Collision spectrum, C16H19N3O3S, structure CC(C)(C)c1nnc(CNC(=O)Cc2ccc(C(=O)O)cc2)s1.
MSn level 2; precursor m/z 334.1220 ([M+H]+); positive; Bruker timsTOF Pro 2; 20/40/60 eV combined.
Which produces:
# major (> 30 %)
143.065 [C6H11N2S+], 172.091 [C7H14N3S+]
# moderate (5–30 %)
87.002 [C2H3N2S+], 107.050 [C7H7O+], 135.045 [C8H7O2+], 145.029 [C9H5O2+], 316.112 [C16H18N3O2S+], 334.123 [C16H20N3O3S+]
